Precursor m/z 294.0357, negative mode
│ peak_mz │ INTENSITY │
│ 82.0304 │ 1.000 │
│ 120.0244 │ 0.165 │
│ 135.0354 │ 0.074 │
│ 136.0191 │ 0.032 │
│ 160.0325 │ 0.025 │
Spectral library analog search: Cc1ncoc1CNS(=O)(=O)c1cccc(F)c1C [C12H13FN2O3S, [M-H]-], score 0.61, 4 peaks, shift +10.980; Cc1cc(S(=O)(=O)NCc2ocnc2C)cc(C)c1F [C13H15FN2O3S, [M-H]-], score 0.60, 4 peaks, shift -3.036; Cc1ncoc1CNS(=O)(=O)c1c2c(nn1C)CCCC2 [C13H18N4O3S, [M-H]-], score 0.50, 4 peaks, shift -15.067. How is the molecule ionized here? [M-H]-. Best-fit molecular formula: C12H10FN3O3S. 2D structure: Cc1cnc(CNS(=O)(=O)c2cccc(F)c2C#N)o1. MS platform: Bruker timsTOF Pro 2. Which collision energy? 40 eV. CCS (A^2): 159.2.
